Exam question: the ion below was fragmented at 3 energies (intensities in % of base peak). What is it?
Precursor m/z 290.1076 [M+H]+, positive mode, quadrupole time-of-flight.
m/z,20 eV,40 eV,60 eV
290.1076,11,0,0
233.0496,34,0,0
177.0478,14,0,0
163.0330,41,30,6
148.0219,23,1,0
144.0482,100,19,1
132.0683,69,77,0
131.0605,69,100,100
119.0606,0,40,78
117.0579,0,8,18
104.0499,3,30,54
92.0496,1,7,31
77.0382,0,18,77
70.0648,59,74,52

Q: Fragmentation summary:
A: 233.0496 C10H9N4OS+, 144.0482 C6H10NOS+, 77.0382 C6H5+, 70.0648 C4H8N+
Q: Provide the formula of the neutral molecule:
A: C13H15N5OS
Q: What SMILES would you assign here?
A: O=C(CSCc1nnnn1-c1ccccc1)NC1CC1
